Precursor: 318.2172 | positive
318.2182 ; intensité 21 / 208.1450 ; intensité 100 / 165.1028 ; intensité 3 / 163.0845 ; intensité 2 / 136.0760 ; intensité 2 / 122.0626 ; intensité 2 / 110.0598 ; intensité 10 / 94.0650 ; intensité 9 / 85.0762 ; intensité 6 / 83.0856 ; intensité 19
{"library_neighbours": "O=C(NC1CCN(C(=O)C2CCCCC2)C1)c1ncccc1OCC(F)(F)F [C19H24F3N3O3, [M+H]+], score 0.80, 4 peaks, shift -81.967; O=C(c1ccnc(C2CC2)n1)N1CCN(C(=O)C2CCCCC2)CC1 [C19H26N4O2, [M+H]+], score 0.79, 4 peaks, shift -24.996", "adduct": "[M+H]+", "candidate_formulas": "C18H27N3O2 (-1.3 ppm), C13H28ClN7 (+1.4 ppm), C11H27N9S (-3.4 ppm), C17H32ClNO2 (-7.0 ppm); 11 CHNOPSFCl formulas within 10 ppm", "formula": "C18H27N3O2", "precursor_ion": "C18H28N3O2+", "smiles": "Cn1ccc(CN2CCN(C(=O)C3CCCCC3)CC2)cc1=O", "instrument": "Bruker timsTOF Pro 2", "collision_energy": "20/40/60 eV combined", "ccs": "189.7"}
